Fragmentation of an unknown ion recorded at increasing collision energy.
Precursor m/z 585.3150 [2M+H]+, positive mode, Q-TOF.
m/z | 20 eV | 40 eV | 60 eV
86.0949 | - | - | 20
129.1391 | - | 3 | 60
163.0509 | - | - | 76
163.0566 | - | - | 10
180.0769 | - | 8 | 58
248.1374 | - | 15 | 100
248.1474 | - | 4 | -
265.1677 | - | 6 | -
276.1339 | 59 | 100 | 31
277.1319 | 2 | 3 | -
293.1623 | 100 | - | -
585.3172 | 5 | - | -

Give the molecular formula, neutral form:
C14H20N4O3
Inferred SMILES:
CC(C)CC1C(=O)NCCN1C(=O)c1cc(C(N)=O)c[nH]1
